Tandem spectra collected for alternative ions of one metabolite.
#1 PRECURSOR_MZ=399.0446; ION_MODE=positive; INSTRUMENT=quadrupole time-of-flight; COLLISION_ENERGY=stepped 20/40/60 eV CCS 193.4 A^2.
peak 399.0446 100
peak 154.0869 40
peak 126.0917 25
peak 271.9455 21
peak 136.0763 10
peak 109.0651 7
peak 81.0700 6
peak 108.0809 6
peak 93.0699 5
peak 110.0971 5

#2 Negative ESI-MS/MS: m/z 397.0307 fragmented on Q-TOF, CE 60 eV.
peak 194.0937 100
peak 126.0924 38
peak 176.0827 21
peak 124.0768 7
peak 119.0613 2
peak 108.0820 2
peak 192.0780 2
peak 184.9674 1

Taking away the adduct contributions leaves 398.0373 from 399.0446 as [M+H]+; 398.0380 from 397.0307 as [M-H]-.
1. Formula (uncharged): C16H16Cl2N4O2S
2. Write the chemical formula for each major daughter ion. from the [M-H]- precursor, 126.0924 C7H12NO-, 124.0768 C7H10NO-
3. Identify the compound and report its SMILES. O=C(Nc1nnc(-c2cc(Cl)cc(Cl)c2)s1)N1CCC2CCC(O)C21
